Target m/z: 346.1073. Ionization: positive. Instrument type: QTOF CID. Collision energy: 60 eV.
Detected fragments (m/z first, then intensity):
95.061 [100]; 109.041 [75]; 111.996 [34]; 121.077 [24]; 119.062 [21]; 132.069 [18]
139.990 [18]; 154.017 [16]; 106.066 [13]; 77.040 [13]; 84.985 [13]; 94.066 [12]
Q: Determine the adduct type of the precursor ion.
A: [M+H]+
Q: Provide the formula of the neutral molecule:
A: C16H16ClN5O2
Q: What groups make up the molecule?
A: pyridine; pyrazole; aryl chloride
Q: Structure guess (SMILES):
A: Cn1cc(C2OCCCC2c2nnc(-c3ccncc3Cl)o2)cn1
